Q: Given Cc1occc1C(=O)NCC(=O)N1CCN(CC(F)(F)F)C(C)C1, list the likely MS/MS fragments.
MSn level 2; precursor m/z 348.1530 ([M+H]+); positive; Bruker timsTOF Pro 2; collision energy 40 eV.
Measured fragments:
183.111 <29> = C7H14F3N2+
138.055 <3> = C7H8NO2+
126.053 <13> = C4H7F3N+
109.029 <100>
84.081 <3> = C5H10N+
Collision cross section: 178.0
